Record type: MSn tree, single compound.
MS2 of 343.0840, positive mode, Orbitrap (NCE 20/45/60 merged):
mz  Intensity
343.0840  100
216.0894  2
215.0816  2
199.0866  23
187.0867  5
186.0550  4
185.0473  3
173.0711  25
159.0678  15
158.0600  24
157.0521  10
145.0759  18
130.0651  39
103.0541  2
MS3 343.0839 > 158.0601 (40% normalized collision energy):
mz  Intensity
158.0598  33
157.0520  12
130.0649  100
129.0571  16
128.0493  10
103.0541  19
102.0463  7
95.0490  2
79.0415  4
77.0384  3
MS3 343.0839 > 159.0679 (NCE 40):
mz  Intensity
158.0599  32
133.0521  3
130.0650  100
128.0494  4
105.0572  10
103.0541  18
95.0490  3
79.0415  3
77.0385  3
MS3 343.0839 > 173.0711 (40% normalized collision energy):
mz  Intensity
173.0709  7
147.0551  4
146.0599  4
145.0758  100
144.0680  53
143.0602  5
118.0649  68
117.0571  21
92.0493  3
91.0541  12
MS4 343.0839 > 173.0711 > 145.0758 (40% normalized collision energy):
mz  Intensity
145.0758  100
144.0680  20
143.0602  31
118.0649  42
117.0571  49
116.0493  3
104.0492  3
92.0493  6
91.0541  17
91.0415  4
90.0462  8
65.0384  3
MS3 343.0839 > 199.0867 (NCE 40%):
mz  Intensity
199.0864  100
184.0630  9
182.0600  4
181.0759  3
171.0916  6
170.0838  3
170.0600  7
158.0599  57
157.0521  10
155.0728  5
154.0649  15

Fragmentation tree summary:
C18H16ClN2O3+ -(C8H8ClNO2)-> C10H8NO+
C18H16ClN2O3+ -(C8H7ClO2)-> C10H9N2O+ -(CO)-> C9H9N2+
C18H16ClN2O3+ -(C6H5ClO2)-> C12H11N2O+
Q: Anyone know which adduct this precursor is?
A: [M+H]+
Q: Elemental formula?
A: C18H15ClN2O3
Q: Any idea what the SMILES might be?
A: O=C(COc1ccc(Cl)cc1)NCc1cccnc1-c1ccco1
